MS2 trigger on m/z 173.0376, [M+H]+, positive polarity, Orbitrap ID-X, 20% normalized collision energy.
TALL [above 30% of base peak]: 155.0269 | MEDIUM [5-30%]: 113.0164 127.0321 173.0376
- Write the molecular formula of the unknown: C6H8N2O2S
- Structure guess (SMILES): Nc1nc(CCC(=O)O)cs1
